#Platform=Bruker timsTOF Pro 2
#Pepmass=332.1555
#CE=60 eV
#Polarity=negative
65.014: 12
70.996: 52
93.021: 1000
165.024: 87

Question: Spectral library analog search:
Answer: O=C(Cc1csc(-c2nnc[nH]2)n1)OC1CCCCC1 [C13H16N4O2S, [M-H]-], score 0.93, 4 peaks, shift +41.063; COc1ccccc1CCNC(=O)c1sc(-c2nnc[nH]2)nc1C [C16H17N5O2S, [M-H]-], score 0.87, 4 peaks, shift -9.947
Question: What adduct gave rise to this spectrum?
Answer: [M-H]-
Question: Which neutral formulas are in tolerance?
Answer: C16H23N5OS (+1.3 ppm), C13H21F2N5O3 (+4.6 ppm), C13H27N5OS2 (-8.8 ppm); 34 CHNOPSFCl formulas within 10 ppm
Question: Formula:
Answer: C16H23N5OS
Question: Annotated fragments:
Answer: 165.024 C6H5N4S-
Question: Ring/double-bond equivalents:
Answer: 8
Question: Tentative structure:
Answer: CCC1CCC(CNC(=O)Cc2csc(-c3nnc[nH]3)n2)CC1
